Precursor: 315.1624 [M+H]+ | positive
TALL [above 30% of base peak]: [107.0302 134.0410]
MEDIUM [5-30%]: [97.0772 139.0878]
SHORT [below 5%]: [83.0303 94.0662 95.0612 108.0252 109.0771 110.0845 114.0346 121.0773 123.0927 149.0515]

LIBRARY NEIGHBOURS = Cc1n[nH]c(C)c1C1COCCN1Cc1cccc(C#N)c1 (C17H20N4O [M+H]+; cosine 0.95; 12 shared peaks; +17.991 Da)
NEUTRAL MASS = 314.1543
CANDIDATE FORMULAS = C17H19FN4O (+2.7 ppm), C11H21F3N4O3 (-4.6 ppm), C12H22N6O2S (+8.4 ppm); 34 CHNOPSFCl formulas within 10 ppm
FORMULA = C17H19FN4O
GROUPS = tertiary amine, nitrile, benzene ring, morpholine, pyrazole, aryl fluoride
SMILES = Cc1n[nH]c(C)c1C1COCCN1Cc1ccc(C#N)cc1F
INSTRUMENT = Bruker timsTOF Pro 2
COLLISION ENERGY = 60 eV
CCS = 176.1
